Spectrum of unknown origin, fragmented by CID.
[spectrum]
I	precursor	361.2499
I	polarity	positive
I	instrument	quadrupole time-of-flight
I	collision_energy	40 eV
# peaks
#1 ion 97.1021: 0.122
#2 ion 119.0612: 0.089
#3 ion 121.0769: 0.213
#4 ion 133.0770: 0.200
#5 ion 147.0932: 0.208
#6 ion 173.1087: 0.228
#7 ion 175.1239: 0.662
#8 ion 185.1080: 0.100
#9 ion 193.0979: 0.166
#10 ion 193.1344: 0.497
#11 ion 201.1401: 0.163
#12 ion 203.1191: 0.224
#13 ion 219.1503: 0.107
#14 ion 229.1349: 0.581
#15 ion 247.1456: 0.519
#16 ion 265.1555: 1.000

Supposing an [M+H]+ ion, M works out to 361.2499 - 1.0073 = 360.2426 Da.
20 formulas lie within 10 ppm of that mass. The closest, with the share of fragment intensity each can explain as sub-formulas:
C14H32N8OS +1.8 ppm, 50%
C19H29FN6 -3.2 ppm, 62%
C21H32N2O3 +3.7 ppm, 100%
C16H33ClN6O +6.1 ppm, 36%
C14H29FN8O2 +8.0 ppm, 40%
The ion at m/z 203.1191 discriminates the candidates: C21H32N2O3 gives C12H15N2O+, while C19H29FN6 offers no subformula.
Highest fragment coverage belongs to C21H32N2O3, which deviates by +3.7 ppm and has RDBE 7.
Main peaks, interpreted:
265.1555 C14H21N2O3+, loss of C7H12
247.1456 C14H19N2O2+, loss of C7H14O
229.1349 C14H17N2O+, loss of C7H16O2
203.1191 C12H15N2O+, loss of C9H18O2
193.1344 C11H17N2O+, loss of C10H16O2
175.1239 C11H15N2+, loss of C10H18O3
173.1087 C11H13N2+, loss of C10H20O3
Annotated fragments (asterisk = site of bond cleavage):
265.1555 *OC(C)C(=O)Nc1ccccc1N1CCC(O)CC1
247.1456 *C(C)C(=O)Nc1ccccc1N1CCC(O)CC1
229.1349 *C1CCN(c2ccccc2NC(=O)C(*)C)CC1
203.1191 *C(=O)Nc1ccccc1N1CCC(*)CC1
Everything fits 2-(cycloheptyloxy)-N-[2-(4-hydroxypiperidin-1-yl)phenyl]propanamide, C21H32N2O3, SMILES CC(OC1CCCCCC1)C(=O)Nc1ccccc1N1CCC(O)CC1.
